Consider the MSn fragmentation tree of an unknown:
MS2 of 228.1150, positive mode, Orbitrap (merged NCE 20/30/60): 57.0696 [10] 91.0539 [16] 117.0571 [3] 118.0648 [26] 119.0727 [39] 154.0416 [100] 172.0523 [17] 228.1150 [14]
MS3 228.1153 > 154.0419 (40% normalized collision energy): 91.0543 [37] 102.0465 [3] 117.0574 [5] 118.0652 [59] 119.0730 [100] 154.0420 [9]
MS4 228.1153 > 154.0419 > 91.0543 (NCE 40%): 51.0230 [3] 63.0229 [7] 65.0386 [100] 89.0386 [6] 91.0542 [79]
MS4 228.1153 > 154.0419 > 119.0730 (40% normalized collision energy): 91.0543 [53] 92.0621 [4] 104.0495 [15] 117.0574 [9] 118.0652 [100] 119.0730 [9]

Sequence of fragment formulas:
C12H19ClNO+ -(C4H10O)-> C8H9ClN+ -(CH2ClN)-> C7H7+
C12H19ClNO+ -(C4H10O)-> C8H9ClN+ -(Cl)-> C8H9N+
ADDUCT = [M+H]+
FORMULA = C12H18ClNO
CLASS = Halobenzenes
SMILES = CC(C)(C)NCC(O)c1ccccc1Cl
NAME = 2-(tert-butylamino)-1-(2-chlorophenyl)ethanol
